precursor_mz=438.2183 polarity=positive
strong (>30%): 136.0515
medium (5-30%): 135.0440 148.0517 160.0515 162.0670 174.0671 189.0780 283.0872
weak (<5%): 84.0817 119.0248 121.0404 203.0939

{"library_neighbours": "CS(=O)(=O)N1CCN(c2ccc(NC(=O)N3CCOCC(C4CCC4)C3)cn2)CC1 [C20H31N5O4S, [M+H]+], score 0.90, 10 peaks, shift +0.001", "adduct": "[M+H]+", "candidate_formulas": "C21H27N9S (0.0 ppm), C20H31N5O4S (+3.1 ppm), C24H33ClFNO3 (-5.2 ppm), C22H38Cl2FNS (+5.5 ppm), C20H26F3N7O (-9.3 ppm); 120 CHNOPSFCl formulas within 10 ppm", "formula": "C20H31N5O4S", "precursor_ion": "C20H32N5O4S+", "fragments": "162.0670 C8H8N3O+; 136.0515 C6H6N3O+; 135.0440 C8H7O2+", "groups": "sulfonamide, urea, pyridine, piperidine, piperazine", "smiles": "CS(=O)(=O)N1CCN(c2ccc(NC(=O)N3CCCC(OCC4CC4)C3)cn2)CC1", "instrument": "Bruker timsTOF Pro 2", "collision_energy": "60 eV", "ccs": "208.3"}
